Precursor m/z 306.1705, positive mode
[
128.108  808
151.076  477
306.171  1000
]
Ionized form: [M+H]+
Which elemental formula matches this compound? C17H23NO4
Label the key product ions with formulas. 151.076 C9H11O2+; 128.108 C7H14NO+
Detected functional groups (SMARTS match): amide, methoxy, benzene ring, morpholine
2D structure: COc1ccc(CC(=O)N2CCOC3CCCC32)c(OC)c1
Structure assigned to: 2-(2,4-dimethoxyphenyl)-1-{octahydrocyclopenta[b][1,4]oxazin-4-yl}ethan-1-one
MS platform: Bruker timsTOF Pro 2
Energy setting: 20 eV
CCS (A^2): 171.8
